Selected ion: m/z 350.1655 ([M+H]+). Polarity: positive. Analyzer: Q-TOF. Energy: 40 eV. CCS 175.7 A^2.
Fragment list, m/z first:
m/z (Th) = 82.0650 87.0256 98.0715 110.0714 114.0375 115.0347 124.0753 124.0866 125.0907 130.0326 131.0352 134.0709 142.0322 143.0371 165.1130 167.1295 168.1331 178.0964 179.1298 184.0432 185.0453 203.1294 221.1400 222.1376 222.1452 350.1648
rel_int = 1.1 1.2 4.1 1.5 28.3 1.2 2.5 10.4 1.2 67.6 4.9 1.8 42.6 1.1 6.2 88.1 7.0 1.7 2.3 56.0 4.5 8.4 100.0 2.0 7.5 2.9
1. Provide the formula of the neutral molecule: C16H23N5O2S
2. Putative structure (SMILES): Cc1sc(=O)n(CCC(=O)N2CCN(c3nccn3C)CC2)c1C
3. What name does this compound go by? 4,5-dimethyl-3-{3-[4-(1-methyl-1H-imidazol-2-yl)piperazin-1-yl]-3-oxopropyl}-2,3-dihydro-1,3-thiazol-2-one
